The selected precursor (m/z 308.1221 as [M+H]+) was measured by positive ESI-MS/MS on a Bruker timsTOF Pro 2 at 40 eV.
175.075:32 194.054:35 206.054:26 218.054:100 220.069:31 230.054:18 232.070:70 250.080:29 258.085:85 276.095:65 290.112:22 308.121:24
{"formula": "C12H16F3N3O3", "neutral_losses": "CH4O (methanol) to 276.095", "groups": "alcohol, methoxy, pyrrolidine, trifluoromethyl", "smiles": "COC1CC(CO)N(c2ccc(OCC(F)(F)F)nn2)C1"}
